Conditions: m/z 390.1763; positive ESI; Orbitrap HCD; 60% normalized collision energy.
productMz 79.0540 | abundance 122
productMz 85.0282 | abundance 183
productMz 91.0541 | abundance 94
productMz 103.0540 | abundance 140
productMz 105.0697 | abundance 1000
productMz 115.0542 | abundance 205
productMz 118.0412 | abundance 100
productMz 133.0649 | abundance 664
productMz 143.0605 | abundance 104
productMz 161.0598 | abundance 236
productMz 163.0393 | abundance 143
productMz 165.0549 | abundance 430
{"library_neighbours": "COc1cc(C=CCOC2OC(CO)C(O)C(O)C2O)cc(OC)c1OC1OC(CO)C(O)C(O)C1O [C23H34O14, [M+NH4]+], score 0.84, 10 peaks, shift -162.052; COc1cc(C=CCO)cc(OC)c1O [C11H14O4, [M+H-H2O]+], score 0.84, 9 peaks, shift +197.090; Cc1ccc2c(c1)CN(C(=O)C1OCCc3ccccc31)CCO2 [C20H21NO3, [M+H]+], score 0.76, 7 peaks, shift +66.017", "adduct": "[M+NH4]+", "formula": "C17H24O9", "fragments": "165.0549 C9H9O3+, 163.0393 C9H7O3+, 161.0598 C10H9O2+, 133.0649 C9H9O+, 118.0412 C8H6O+, 115.0542 C9H7+, 103.0540 C8H7+, 85.0282 C4H5O2+", "class": "Organooxygen compounds / Carbohydrates and carbohydrate conjugates", "name": "Syringin", "smiles": "COc1cc(C=CCO)cc(OC)c1OC1OC(CO)C(O)C(O)C1O", "reported_from": "Eleutherococcus senticosus, Viscum album, Magnolia obovata, Magnolia sieboldii and 78 more"}
